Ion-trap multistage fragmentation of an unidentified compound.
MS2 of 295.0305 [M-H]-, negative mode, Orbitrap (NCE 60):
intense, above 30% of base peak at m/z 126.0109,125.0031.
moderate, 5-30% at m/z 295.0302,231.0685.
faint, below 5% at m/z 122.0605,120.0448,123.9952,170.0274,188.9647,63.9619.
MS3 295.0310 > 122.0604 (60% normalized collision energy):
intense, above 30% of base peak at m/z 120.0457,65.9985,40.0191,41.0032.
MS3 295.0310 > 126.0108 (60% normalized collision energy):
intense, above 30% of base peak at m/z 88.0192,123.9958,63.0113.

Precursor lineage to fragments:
C13H12ClN2O2S- -(C7H7NO2S)-> C6H5ClN-
Which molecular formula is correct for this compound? C13H13ClN2O2S
Annotation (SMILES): Cc1ccc(S(=O)(=O)Nc2ccc(Cl)cc2)cc1N
